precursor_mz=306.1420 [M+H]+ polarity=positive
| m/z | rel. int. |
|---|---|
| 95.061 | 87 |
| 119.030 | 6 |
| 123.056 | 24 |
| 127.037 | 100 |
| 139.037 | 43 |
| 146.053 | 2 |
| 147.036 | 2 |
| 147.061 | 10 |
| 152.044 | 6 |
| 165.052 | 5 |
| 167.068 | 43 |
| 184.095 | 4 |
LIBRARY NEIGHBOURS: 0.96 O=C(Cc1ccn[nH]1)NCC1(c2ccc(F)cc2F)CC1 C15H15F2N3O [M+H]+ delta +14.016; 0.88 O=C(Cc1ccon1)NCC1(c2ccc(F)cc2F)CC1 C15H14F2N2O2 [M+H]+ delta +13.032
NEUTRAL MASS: 305.1340
FORMULA: C16H17F2N3O
SMILES: Cc1cc(CC(=O)NCC2(c3ccc(F)cc3F)CC2)n[nH]1
NAME: N-{[1-(2,4-difluorophenyl)cyclopropyl]methyl}-2-(5-methyl-1H-pyrazol-3-yl)acetamide
INSTRUMENT: Bruker timsTOF Pro 2
COLLISION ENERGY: 40 eV
CCS: 170.5
